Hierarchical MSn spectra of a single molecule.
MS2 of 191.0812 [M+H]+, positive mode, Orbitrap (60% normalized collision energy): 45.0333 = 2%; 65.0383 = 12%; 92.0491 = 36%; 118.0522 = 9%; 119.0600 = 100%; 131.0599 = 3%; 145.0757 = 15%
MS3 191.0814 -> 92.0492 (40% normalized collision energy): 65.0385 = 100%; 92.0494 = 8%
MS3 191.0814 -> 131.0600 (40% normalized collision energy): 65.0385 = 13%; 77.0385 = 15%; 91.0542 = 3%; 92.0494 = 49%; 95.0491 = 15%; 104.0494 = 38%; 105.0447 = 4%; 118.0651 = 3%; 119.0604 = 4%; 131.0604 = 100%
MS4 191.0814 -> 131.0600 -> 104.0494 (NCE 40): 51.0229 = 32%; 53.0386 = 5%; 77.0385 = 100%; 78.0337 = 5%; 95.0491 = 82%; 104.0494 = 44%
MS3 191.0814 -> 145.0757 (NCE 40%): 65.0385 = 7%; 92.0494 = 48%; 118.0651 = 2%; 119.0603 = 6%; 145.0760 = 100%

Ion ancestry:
C10H11N2O2+ -(C2H4O2)-> C8H7N2+ -(CHN)-> C7H6N+
C10H11N2O2+ -(CH2O2)-> C9H9N2+
1. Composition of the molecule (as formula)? C10H10N2O2
2. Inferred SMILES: C(C)(C(=O)O)n1cnc2ccccc21
3. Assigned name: 2-(1H-benzimidazol-1-yl)propanoic acid
